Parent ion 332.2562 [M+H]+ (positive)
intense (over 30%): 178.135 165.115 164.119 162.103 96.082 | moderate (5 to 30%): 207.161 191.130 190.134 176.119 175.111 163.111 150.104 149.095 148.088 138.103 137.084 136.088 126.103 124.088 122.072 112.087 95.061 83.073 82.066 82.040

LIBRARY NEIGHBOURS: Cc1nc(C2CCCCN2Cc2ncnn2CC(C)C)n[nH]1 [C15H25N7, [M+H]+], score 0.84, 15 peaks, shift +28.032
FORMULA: C17H29N7
SMILES: CC(C)c1nc(C2CCCCN2Cc2ncnn2C(C)(C)C)n[nH]1
INSTRUMENT: Bruker timsTOF Pro 2
COLLISION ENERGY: 60 eV
CCS: 181.9
